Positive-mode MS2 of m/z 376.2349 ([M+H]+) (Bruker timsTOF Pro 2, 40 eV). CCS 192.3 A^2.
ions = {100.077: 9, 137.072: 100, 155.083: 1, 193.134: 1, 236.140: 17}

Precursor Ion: C19H30N5O3+
Formula: C19H29N5O3
Smiles: COC1CC(c2nnc(C)o2)N(C(=O)c2cc(C(C)C)n(C(C)(C)C)n2)C1
